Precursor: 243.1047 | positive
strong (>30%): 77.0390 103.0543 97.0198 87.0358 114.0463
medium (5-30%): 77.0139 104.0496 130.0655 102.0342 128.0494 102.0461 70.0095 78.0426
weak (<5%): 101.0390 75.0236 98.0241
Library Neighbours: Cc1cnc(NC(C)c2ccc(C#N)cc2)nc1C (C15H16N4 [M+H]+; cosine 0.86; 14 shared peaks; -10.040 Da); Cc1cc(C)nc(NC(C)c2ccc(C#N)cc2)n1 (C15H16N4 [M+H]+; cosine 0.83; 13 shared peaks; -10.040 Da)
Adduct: [M+H]+
Candidate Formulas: C7H19ClN4OS (+2.5 ppm), C13H11FN4 (+2.7 ppm), C12H16ClFN2 (-4.9 ppm), C12H15FO4 (+8.2 ppm), C8H20ClN2O2P (+9.6 ppm); 16 CHNOPSFCl formulas within 10 ppm
Formula: C13H11FN4
Diagnostic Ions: 77.0390 = phenyl
Smiles: CC(Nc1ncc(F)cn1)c1ccc(C#N)cc1
Instrument: Bruker timsTOF Pro 2
Collision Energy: 60 eV
Ccs: 156.7
